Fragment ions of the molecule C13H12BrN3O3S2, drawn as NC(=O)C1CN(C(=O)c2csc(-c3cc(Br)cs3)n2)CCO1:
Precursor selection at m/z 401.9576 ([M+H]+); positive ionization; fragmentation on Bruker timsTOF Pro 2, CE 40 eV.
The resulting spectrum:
+++, >30%: 271.884
++, 5-30%: 199.917	243.889	289.894	356.937
Ion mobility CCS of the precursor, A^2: 177.8
